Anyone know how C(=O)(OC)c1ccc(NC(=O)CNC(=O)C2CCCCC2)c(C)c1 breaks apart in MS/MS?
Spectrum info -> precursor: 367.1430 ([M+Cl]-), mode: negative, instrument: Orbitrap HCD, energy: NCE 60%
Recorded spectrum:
strong (>30%): 149.0470 [C8H7NO2-] 164.0704 [C9H10NO2-]
medium (5-30%): 105.0575 [C7H7N-] 126.0914 [C7H12NO-] 166.0858 [C9H12NO2-] 203.0807 [C11H11N2O2-] 221.0918 [C11H13N2O3-]
